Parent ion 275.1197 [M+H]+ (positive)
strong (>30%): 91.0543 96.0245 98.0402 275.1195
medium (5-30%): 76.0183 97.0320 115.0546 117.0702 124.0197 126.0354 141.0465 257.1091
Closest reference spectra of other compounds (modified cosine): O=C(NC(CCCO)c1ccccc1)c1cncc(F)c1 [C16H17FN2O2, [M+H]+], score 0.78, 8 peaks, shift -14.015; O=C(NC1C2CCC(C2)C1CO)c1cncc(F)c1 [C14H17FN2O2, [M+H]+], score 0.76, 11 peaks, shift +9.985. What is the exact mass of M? 274.1118. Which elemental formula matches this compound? C15H15FN2O2. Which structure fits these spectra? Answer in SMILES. O=C(NC(CO)Cc1ccccc1)c1cncc(F)c1. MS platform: Bruker timsTOF Pro 2. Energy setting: 20/40/60 eV combined. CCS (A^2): 165.3.
